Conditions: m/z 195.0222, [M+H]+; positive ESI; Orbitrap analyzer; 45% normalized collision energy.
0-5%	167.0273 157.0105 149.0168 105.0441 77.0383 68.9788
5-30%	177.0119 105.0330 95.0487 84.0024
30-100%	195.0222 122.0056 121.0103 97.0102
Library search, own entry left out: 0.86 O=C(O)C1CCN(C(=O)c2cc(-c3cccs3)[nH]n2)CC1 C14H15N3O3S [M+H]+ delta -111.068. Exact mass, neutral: 194.0150. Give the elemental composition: C8H6N2O2S. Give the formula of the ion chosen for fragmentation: C8H7N2O2S+. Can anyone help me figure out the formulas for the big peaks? 177.0119 C8H5N2OS+, 167.0273 C7H7N2OS+, 149.0168 C7H5N2S+, 84.0024 C4H4S+. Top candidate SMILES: O=C(O)c1cc(-c2cccs2)[nH]n1.
